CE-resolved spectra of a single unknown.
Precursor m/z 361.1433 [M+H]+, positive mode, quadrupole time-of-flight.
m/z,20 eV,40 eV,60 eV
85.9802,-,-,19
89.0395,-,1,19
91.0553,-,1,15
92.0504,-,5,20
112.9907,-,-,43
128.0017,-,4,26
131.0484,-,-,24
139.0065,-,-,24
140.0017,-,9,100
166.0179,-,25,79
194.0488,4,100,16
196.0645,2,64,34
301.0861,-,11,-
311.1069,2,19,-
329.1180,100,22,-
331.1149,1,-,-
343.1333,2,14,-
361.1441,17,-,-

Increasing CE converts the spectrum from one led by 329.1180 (C17H18ClN4O+) to one led by 140.0017 (C5H3ClN3+).
What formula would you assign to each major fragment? 343.1333 C18H20ClN4O+; 329.1180 C17H18ClN4O+; 311.1069 C17H16ClN4+; 301.0861 C15H14ClN4O+; 196.0645 C9H11ClN3+; 194.0488 C9H9ClN3+; 166.0179 C7H5ClN3+; 140.0017 C5H3ClN3+. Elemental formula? C18H21ClN4O2. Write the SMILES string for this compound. COCc1cccc(NC(=O)c2nc(N3CCCCC3)ncc2Cl)c1. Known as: 5-chloro-N-[3-(methoxymethyl)phenyl]-2-(piperidin-1-yl)pyrimidine-4-carboxamide.
